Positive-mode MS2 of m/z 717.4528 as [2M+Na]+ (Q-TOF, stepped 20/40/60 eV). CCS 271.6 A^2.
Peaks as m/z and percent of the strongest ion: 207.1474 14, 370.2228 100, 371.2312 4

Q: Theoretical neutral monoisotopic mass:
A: 347.2321
Q: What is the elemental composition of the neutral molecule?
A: C18H29N5O2
Q: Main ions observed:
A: 207.1474 C10H20N2NaO+
Q: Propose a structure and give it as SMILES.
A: O=C(Nc1cnn(CC2CC2)c1)N1CCCC(CN2CCOCC2)C1
